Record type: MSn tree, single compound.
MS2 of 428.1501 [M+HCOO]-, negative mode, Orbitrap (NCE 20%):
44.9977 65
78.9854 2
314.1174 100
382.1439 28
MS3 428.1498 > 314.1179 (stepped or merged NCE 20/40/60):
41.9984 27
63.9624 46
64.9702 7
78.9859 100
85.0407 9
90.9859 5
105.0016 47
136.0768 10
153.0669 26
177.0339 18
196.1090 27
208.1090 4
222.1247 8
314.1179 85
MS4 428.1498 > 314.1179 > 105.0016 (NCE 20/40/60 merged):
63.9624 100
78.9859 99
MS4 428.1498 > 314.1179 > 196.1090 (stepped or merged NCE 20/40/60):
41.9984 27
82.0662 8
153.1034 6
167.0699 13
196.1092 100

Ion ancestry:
C18H26N3O7S- -(C5H6O3)-> C13H20N3O4S- -(C10H15N3O2)-> C3H5O2S-
C18H26N3O7S- -(C5H6O3)-> C13H20N3O4S- -(C4H6O2S)-> C9H14N3O2-
{"formula": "C17H25N3O5S", "smiles": "O=C(NCCN1CCS(=O)(=O)CC1)C1CCCCN1C(=O)c1ccco1"}
